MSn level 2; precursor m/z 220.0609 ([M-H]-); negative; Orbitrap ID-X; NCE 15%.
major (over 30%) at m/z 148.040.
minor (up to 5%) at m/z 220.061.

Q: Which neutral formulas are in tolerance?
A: C6H12ClN5O2 (+1.0 ppm), C9H13F2NOS (-1.9 ppm), C11H11NO4 (-2.9 ppm); 5 CHNOPSFCl formulas within 5 ppm
Q: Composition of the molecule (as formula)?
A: C11H11NO4
Q: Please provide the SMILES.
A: Cc1ccc2oc(=O)n(CCC(=O)O)c2c1
